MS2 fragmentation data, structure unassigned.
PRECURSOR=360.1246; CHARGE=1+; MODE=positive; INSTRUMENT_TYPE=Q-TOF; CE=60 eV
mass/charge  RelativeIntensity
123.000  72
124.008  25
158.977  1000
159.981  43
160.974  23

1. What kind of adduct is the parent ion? [M+H]+
2. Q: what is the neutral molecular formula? C16H23Cl2N3O2
3. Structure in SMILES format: O=C(NCCCO)NC1CCN(Cc2ccc(Cl)c(Cl)c2)CC1
